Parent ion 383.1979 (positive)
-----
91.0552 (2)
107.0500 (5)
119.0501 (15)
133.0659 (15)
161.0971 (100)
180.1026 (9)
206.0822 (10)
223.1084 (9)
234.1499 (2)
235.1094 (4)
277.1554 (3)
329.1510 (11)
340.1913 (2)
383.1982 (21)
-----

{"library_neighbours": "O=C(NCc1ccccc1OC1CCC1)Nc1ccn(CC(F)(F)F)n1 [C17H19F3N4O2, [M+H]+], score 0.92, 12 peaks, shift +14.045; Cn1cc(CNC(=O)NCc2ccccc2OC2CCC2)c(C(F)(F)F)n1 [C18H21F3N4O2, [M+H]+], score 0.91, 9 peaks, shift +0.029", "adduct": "[M+H]+", "candidate_formulas": "C19H27FN2O5 (+0.6 ppm), C22H26N2O4 (+3.6 ppm), C17H27ClN6O2 (+5.8 ppm); 74 CHNOPSFCl formulas within 10 ppm", "formula": "C22H26N2O4", "fragments": "329.1510 C18H21N2O4+; 206.0822 C11H12NO3+; 161.0971 C11H13O+; 133.0659 C9H9O+; 119.0501 C8H7O+", "smiles": "Oc1cccc(C2CN(C(=O)NCc3ccccc3OC3CCC3)CCO2)c1", "instrument": "Bruker timsTOF Pro 2", "collision_energy": "20 eV"}
